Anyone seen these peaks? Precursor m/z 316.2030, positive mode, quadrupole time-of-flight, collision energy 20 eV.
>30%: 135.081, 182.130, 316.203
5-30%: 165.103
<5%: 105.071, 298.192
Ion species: [M+H]+
Monoisotopic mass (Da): 315.1947
Precursor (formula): C18H26N3O2+
Interpreted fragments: 298.192 C18H24N3O+, 182.130 C9H16N3O+, 165.103 C9H13N2O+, 135.081 C9H11O+
Fragment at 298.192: C18H24N3O+
What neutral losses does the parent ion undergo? H2O (water) to 298.192
Candidate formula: C18H25N3O2
Sum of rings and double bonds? 8
Predicted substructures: alcohol, secondary amine, benzene ring
Please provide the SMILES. Cc1nnc(CC2CCC(NC(C)c3cccc(CO)c3)C2)o1
